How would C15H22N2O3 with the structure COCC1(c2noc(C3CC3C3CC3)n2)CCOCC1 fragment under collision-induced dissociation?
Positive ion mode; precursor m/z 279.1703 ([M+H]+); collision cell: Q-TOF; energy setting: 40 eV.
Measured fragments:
81.070:100[C6H9+] 79.054:89[C6H7+] 171.113:69[C8H15N2O2+] 126.079:61[C6H10N2O+] 122.060:53 94.065:49 77.039:23[C6H5+] 139.087:23[C7H11N2O+] 154.087:22 127.077:22[C7H11O2+] 121.077:19[C7H9N2+] 109.076:14[C6H9N2+]
